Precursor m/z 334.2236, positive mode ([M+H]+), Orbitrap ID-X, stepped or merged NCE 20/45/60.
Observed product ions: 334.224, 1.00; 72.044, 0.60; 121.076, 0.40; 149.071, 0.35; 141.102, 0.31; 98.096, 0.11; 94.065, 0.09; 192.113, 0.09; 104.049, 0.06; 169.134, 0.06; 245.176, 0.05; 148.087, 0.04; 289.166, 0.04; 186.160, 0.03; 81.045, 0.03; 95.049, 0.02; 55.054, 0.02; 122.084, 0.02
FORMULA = C17H27N5O2
NAME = 4-{5H,6H,7H,8H-imidazo[1,5-a]pyridine-7-carbonyl}-N,N,3,3-tetramethylpiperazine-1-carboxamide
SMILES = CN(C)C(=O)N1CCN(C(=O)C2CCn3cncc3C2)C(C)(C)C1
